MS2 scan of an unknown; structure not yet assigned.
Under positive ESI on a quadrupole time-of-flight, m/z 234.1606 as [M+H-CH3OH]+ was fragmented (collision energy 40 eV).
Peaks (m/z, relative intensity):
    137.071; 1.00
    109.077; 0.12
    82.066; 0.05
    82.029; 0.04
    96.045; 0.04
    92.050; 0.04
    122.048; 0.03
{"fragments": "137.071 C7H9N2O+, 109.077 C6H9N2+, 82.066 C5H8N+", "formula": "C14H23N3O2", "rdbe": "5", "groups": "amide; methoxy; piperidine; pyrazole", "smiles": "CCc1nn(C)cc1C(=O)N1CCC(C)(OC)CC1"}
